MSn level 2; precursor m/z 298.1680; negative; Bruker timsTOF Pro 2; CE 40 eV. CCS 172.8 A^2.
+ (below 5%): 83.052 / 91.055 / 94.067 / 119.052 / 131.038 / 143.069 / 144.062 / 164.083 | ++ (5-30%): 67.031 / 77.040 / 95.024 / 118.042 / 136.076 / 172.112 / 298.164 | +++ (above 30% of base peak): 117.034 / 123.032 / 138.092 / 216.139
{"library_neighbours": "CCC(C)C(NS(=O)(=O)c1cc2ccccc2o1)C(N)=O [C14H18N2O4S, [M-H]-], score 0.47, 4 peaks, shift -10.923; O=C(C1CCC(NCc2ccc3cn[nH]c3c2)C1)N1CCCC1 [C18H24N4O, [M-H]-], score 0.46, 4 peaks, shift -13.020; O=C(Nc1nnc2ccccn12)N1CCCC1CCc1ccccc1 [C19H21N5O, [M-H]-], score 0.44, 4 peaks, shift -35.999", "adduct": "[M-H]-", "formula": "C16H21N5O", "fragments": "216.139 C14H18NO-, 123.032 C4H3N4O-, 117.034 C8H5O-", "groups": "amide; benzene ring; piperidine", "smiles": "CC1CCC(c2ccccc2)N(C(=O)CCc2nn[nH]n2)C1"}
